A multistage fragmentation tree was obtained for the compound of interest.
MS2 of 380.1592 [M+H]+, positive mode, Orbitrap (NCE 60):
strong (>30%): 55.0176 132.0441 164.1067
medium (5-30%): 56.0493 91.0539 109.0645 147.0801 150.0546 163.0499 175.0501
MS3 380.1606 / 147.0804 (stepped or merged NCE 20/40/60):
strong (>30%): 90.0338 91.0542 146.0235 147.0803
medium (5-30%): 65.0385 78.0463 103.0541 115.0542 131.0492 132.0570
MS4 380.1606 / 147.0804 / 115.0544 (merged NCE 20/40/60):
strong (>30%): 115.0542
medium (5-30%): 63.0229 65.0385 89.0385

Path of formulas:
C21H22N3O4+, minus C11H11N3O3 gives C10H11O+, minus CH4O gives C9H7+
Question: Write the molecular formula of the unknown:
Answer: C21H21N3O4
Question: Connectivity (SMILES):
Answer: COc1cccc(C2(NC(=O)CCn3c(=O)[nH]c(=O)c4ccccc43)CC2)c1
